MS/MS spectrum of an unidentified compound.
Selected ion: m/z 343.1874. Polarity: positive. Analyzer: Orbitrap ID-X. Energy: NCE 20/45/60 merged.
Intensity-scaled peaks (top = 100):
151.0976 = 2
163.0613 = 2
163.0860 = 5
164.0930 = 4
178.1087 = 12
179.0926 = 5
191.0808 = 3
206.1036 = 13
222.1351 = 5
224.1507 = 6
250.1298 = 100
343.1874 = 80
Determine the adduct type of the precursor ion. [M+H]+
Molecular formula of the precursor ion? C17H23N6O2+
What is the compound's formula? C17H22N6O2
What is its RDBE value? 10
Can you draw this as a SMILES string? CN(C)c1nc(N2CCOCC2)ncc1NC(=O)Nc1ccccc1
